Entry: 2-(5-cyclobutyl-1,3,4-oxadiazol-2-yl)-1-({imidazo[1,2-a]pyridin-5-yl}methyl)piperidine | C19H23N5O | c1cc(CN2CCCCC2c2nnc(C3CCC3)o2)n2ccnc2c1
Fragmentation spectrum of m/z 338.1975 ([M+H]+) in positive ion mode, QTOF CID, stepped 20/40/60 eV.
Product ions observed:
(338.1985,100) = C19H24N5O+
(131.0611,71) = C8H7N2+
(214.1345,43) = C13H16N3+
(119.0610,17) = C7H7N2+
(139.0872,17) = C7H11N2O+
(220.1453,4) = C12H18N3O+
(310.1667,3) = C17H20N5O+
(78.0348,2)
(96.0815,2) = C6H10N+
